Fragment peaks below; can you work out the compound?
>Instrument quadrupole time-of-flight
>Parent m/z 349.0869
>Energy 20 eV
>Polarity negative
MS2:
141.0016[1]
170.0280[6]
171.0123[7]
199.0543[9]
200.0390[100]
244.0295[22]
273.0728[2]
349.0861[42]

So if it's [M-H]-, the molecule itself is 349.0869 + 1.0073 = 350.0942 Da.
formula_candidates=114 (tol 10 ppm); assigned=C16H18N2O5S; error=+1.5 ppm; rdbe=9
What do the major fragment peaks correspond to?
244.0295 C9H10NO5S-, loss of C7H7N
200.0390 C8H10NO3S-, loss of C8H7NO2
199.0543 C8H11N2O2S-, loss of C8H6O3
171.0123 C7H7O3S-, loss of C9H10N2O2
170.0280 C7H8NO2S-, loss of C9H9NO3
Proposed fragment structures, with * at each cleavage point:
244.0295 *N(C)S(=O)(=O)c1cc(C(=O)O)ccc1OC
200.0390 *c1ccc(OC)c(S(=O)(=O)N(*)C)c1
199.0543 *S(=O)(=O)N(C)CCc1ccccn1
171.0123 *c1ccc(OC)c(S(*)(=O)=O)c1
Note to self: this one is COc1ccc(C(=O)O)cc1S(=O)(=O)N(C)CCc1ccccn1, C16H18N2O5S.
